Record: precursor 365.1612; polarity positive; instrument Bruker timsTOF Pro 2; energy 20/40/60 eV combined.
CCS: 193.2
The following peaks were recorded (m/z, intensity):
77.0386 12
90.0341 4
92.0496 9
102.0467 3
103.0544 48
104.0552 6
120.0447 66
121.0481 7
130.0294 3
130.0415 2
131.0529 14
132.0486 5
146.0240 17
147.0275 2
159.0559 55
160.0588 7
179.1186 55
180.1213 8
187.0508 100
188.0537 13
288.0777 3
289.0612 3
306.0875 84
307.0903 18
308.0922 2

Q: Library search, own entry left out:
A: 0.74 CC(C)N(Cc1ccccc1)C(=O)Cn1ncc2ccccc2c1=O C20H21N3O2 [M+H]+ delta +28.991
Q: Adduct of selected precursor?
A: [M+H]+
Q: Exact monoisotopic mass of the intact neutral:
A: 364.1535
Q: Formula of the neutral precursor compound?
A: C20H20N4O3
Q: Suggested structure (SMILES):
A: CCCNC(=O)c1ccccc1NC(=O)Cc1n[nH]c(=O)c2ccccc12
